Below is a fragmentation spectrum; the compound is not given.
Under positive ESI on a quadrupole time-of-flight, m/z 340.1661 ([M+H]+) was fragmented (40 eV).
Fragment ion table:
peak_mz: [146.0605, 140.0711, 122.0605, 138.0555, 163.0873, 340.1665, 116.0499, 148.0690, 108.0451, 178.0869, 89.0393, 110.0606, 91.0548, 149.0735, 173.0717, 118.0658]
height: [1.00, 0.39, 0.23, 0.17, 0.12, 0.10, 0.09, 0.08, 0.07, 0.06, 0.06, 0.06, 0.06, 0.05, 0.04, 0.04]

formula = C19H21N3O3
smiles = COc1ccc(C2OCCC2NCc2ccc(C#N)c(OC)c2)cn1
